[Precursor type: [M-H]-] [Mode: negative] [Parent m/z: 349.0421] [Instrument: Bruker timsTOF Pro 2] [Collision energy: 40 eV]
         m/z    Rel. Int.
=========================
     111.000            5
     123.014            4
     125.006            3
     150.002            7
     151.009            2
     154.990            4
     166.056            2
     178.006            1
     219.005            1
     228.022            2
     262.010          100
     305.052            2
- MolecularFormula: C16H15ClN2O3S
- Enter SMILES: CN1CCc2c(sc(NC(=O)c3ccc(Cl)cc3)c2C(=O)O)C1
- Identify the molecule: 2-(4-chlorobenzamido)-6-methyl-4H,5H,6H,7H-thieno[2,3-c]pyridine-3-carboxylic acid
